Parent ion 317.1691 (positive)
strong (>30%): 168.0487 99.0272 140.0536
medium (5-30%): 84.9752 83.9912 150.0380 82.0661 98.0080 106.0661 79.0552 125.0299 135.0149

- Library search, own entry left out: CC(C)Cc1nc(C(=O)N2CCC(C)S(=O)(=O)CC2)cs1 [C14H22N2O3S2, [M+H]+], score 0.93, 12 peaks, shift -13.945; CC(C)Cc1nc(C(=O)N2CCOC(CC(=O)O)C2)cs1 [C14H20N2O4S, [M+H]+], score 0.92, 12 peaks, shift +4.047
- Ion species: [M+H]+
- Neutral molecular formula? C18H24N2OS
- Parent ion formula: C18H25N2OS+
- Structure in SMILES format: c1(CC(C)C)nc(C(=O)N(C)c2ccccc2C(C)C)cs1
- Title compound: N-methyl-2-(2-methylpropyl)-N-[2-(propan-2-yl)phenyl]-1,3-thiazole-4-carboxamide
- Instrument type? Bruker timsTOF Pro 2
- Which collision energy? 60 eV
